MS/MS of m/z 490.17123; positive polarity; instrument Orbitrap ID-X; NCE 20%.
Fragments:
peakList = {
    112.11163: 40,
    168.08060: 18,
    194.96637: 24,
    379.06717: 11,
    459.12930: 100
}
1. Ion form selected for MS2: [M+H]+
2. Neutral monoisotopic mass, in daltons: 489.1642
3. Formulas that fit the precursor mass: C28H28ClN3OS (-0.4 ppm), C15H29FN5O10P (+0.7 ppm), C23H22F3N5O4 (+3.2 ppm); 161 CHNOPSFCl formulas within 5 ppm
4. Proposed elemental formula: C28H28ClN3OS
5. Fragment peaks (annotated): 459.12930 C27H24ClN2OS+; 379.06717 C21H16ClN2OS+; 194.96637 C9H4ClOS+; 168.08060 C12H10N+; 112.11163 C7H14N+
6. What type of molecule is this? Organoheterocyclic compounds > Pyridines and derivatives > Phenylpyridines
7. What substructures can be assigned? amide; secondary amine; benzene ring; pyridine; thiophene; aryl chloride
8. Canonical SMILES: CNC1CCC(N(Cc2cccc(-c3ccncc3)c2)C(=O)c2sc3ccccc3c2Cl)CC1
